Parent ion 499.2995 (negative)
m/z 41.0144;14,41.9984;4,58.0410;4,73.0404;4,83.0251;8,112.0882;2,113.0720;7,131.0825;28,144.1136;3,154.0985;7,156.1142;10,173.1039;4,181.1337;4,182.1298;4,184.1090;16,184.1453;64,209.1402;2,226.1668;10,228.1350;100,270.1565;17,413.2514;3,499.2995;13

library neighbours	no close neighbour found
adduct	[M-H]-
neutral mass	500.3071
formula	C21H40N8O6
fragments	270.1565 C11H20N5O3-, 228.1350 C10H18N3O3-, 226.1668 C10H20N5O-, 184.1453 C9H18N3O-, 184.1090 C8H14N3O2-, 156.1142 C7H14N3O-, 131.0825 C5H11N2O2-, 41.0144 CHN2-
rdbe	6
class	Polypeptides
name	Tuftsin
smiles	CC(O)C(N)C(=O)NC(CCCCN)C(=O)N1CCCC1C(=O)NC(CCCN=C(N)N)C(=O)O
instrument	Orbitrap ID-X, MSn scans merged into one pseudo-MS2
collision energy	merged NCE 20/40/45/60
